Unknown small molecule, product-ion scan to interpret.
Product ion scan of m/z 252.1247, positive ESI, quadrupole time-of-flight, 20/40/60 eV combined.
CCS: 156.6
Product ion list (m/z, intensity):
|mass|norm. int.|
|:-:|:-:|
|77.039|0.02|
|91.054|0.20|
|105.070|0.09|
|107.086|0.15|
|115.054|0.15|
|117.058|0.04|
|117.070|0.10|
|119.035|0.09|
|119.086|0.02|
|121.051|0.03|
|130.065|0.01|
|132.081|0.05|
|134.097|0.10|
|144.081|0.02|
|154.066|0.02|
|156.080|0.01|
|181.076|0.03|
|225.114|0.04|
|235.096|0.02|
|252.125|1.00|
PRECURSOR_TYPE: [M+H]+
Calc. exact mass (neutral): 251.1171
Indicative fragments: 91.054 = benzyl/tropylium
Deduce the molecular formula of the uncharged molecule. C14H13N5
Number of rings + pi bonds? 11
Please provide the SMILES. Cc1ccc2c(c1)CN(c1ncnc3[nH]ncc13)C2
